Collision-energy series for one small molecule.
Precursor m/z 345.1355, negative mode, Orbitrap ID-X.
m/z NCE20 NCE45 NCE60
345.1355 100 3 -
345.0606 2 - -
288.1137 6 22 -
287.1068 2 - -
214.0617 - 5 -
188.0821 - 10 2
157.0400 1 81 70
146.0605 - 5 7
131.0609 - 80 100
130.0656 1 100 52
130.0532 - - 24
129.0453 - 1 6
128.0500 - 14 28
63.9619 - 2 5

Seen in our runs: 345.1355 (C20H17N4O2-) tops the low-energy scan, 131.0609 (C8H7N2-) tops the high-energy scan.
Precursor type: [M-H]-. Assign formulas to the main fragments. 288.1137 C18H14N3O-, 157.0400 C9H5N2O-, 131.0609 C8H7N2-, 130.0656 C9H8N-, 130.0532 C8H6N2-, 128.0500 C9H6N-. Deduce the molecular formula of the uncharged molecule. C20H18N4O2. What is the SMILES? CNC(=O)c1cc2cc(NC(=O)Cc3c[nH]c4ccccc34)ccc2[nH]1.
